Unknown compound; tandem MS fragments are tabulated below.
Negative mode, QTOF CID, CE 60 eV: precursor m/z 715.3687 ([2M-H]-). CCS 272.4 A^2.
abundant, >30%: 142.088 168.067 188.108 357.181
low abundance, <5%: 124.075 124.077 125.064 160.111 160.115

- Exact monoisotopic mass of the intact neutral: 358.1893
- What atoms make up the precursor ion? C40H51N4O8-
- Fragment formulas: 357.181 C20H25N2O4-; 188.108 C12H14NO-; 168.067 C8H10NO3-; 142.088 C7H12NO2-; 124.077 C7H10NO-
- What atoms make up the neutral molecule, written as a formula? C20H26N2O4
- Equivalents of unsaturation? 9
- Detected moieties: carboxylic acid; amide; lactam; benzene ring
- Molecular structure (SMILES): Cc1ccc(N2CCC(C(=O)NC3CCC(C(=O)O)CC3)C2=O)cc1C
